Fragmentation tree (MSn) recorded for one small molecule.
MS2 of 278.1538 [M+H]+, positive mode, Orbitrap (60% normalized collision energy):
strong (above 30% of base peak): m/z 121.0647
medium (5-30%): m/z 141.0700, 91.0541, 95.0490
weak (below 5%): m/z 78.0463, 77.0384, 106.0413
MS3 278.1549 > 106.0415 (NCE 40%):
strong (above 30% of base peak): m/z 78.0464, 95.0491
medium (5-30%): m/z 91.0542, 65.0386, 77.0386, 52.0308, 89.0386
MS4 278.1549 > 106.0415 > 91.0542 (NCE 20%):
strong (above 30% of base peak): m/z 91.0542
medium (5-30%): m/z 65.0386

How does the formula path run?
C19H20NO+ -(C12H14N)-> C7H6O+
Which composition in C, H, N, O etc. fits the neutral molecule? C19H19NO
Chemical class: Naphthalenes
Enter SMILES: COc1ccc(CNCc2cccc3ccccc23)cc1
Identify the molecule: N-(4-Methoxybenzyl)-1-(naphthalen-1-yl)methanamine
